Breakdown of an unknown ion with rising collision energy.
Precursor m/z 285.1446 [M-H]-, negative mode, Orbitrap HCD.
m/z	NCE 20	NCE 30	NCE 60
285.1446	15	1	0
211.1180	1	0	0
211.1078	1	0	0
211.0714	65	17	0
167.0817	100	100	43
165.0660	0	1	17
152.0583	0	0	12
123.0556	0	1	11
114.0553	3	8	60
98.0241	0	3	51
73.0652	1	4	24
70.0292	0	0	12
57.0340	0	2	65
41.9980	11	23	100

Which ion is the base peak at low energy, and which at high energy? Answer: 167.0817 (C8H11N2O2-) and 41.9980 (CNO-), respectively.
Q: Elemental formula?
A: C13H22N2O5
Q: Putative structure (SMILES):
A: CC(NC(=O)OC(C)(C)C)C(=O)N1CCCC1C(=O)O
Q: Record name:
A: Boc-ala-pro-oh
